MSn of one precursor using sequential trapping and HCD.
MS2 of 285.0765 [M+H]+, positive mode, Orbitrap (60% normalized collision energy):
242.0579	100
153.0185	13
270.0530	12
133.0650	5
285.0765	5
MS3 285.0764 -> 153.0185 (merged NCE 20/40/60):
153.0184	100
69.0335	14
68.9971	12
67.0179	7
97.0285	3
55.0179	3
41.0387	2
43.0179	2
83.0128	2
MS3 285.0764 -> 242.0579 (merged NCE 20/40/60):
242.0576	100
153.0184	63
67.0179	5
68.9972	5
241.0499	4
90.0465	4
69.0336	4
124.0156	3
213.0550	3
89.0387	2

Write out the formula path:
C16H13O5+ -(C2H3O)-> C14H10O4+
Formula: C16H12O5
Class: O-methylated flavonoids
Smiles: COc1ccc(-c2cc(=O)c3c(O)cc(O)cc3o2)cc1
Name: acacetin
Reported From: Ginkgo biloba, Carthamus tinctorius, Volkameria inermis, Salvia yosgadensis and 105 more
